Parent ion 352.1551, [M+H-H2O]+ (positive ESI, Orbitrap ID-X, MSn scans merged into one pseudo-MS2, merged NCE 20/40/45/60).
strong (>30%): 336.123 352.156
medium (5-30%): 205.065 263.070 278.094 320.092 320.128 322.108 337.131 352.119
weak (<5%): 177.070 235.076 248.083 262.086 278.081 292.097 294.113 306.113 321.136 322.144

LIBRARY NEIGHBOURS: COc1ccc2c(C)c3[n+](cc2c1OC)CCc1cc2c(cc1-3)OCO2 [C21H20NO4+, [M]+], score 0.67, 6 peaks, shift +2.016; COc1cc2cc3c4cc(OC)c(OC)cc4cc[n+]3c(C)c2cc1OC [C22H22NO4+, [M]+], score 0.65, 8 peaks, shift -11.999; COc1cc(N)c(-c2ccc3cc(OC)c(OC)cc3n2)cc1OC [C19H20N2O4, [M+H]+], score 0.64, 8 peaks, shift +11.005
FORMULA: C21H23NO5
FRAGMENTS: 337.131 C20H19NO4+; 336.123 C20H18NO4+; 322.108 C19H16NO4+
CLASS: Organoheterocyclic compounds > Benzazepines
SMILES: COc1cc2c(cc1O)C1(OC)Cc3ccc4c(c3C1N(C)CC2)OCO4
NAME: Fumaritridine
REPORTED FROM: Fumaria rostellata
